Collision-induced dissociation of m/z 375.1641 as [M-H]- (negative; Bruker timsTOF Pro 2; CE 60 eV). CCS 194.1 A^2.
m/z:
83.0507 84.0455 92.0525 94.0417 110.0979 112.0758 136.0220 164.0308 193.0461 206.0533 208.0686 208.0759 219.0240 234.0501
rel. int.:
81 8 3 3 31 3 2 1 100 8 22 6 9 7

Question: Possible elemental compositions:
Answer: C11H24ClF3N8O (0.0 ppm), C14H28N6O2S2 (-0.4 ppm), C19H22F2N4O2 (+0.8 ppm), C18H26F2O6 (+4.3 ppm), C15H31Cl2FN2O3 (+4.8 ppm); 86 CHNOPSFCl formulas within 10 ppm
Question: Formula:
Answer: C19H22F2N4O2
Question: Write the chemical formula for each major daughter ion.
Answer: 208.0686 C10H8F2N3-; 110.0979 C7H12N-; 83.0507 C5H7O-
Question: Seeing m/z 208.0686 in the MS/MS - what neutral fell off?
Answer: C9H13NO2
Question: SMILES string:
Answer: Cn1nc(-c2ccc(F)cc2F)cc1NC(=O)N1CCOCC2(CCC2)C1
